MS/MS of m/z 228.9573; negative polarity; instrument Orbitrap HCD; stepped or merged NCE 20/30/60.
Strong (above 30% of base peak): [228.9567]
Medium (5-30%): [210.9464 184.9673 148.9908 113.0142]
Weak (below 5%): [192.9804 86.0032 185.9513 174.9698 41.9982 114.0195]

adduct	[M-H]-
neutral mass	229.9650
candidate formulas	C7H4ClN2O3P (-1.0 ppm), C9HF3O2S (-1.6 ppm), C8H4Cl2N2O2 (-1.8 ppm), C5H8FO3PS2 (+4.0 ppm); 7 CHNOPSFCl formulas within 5 ppm
formula	C8H4Cl2N2O2
precursor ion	C8H3Cl2N2O2-
fragments	210.9464 C8HCl2N2O-, 184.9673 C7H3Cl2N2-, 148.9908 C7H2ClN2-
neutral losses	H2O (water) to 210.9464
groups	benzene ring; indole; aryl chloride
smiles	O=Nc1c(O)[nH]c2c(Cl)c(Cl)ccc12
